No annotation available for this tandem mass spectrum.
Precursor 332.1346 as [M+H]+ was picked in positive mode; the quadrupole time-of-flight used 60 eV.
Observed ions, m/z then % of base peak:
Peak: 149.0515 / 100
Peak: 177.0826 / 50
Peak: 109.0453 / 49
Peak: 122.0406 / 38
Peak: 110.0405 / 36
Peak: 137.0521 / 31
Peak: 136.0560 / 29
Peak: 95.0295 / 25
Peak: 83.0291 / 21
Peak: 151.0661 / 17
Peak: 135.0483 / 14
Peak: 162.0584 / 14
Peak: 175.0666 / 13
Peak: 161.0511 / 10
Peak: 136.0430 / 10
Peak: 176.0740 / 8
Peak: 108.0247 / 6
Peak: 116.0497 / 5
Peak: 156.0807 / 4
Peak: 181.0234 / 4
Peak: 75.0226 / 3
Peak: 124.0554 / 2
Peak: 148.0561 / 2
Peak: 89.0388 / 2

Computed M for [M+H]+: 332.1346 - 1.0073 = 331.1273
Of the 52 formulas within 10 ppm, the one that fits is C16H18FN5S (+1.9 ppm, RDBE 10).
Peak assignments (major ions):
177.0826 C10H10FN2+, loss of C6H9N3S
151.0661 C8H8FN2+, loss of C8H11N3S
149.0515 C8H6FN2+, loss of C8H13N3S
137.0521 C7H6FN2+, loss of C9H13N3S
109.0453 C7H6F+, loss of C9H13N5S; fluorobenzyl
Interpreted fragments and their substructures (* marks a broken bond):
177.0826 *Cc1nc2cc(F)ccc2n1CC
137.0521 *c1nc2cc(F)ccc2n1*
Confirmed: C=CCn1c(C)nnc1SCc1nc2cc(F)ccc2n1CC (C16H18FN5S).
